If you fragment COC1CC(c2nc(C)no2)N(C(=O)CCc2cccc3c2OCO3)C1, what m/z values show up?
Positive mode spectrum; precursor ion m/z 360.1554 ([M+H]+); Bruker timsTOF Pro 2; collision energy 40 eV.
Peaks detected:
# abundant [>30%]
68.051 [C4H6N+]	100.076 [C5H10NO+]	135.045 [C8H7O2+]
# less abundant [5-30%]
91.055 [C7H7+]	119.050 [C8H7O+]	149.061 [C9H9O2+]
# low abundance [<5%]
79.055 [C6H7+]
CCS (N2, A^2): 173.9
